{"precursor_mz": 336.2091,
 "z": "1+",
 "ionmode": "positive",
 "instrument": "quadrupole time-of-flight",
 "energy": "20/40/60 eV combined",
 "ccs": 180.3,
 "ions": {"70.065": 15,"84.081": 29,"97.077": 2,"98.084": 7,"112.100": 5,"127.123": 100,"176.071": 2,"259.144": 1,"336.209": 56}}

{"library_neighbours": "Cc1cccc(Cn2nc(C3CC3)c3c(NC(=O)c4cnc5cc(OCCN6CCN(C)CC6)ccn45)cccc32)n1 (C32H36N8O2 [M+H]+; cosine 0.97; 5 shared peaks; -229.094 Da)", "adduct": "[M+H]+", "neutral_mass": "335.2009", "formula": "C18H26FN3O2", "fragments": "127.123 C7H15N2+; 112.100 C6H12N2+; 98.084 C5H10N2+; 84.081 C5H10N+; 70.065 C4H8N+", "smiles": "C1CN(C(=O)C(C)N2CCN(C)CC2)CC(c2cccc(F)c2)O1"}
